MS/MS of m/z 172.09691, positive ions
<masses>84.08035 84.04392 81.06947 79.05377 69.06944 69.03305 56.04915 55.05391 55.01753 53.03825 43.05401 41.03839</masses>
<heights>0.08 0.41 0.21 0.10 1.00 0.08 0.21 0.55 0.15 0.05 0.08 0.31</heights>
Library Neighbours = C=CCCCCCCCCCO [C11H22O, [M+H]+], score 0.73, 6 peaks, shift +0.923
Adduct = [M+H]+
Formula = C8H13NO3
Fragments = 84.04392 C4H6NO+; 69.06944 C5H9+; 55.05391 C4H7+
Smiles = O=C(O)C1(C(C)C)CNC(=O)C1
Instrument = Orbitrap ID-X
Collision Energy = 60% (normalized)
